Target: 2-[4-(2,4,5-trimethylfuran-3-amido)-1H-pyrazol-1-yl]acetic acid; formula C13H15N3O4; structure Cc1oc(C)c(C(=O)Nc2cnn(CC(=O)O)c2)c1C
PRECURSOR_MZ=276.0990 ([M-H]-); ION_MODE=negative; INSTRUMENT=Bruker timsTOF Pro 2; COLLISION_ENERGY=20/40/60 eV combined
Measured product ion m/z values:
strong: m/z 232.110
medium: m/z 276.099, 217.086, 205.098, 152.072, 109.066
weak: m/z 230.094, 190.099, 162.056, 135.046, 134.061, 122.036, 107.050
Ion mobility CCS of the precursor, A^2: 166.9
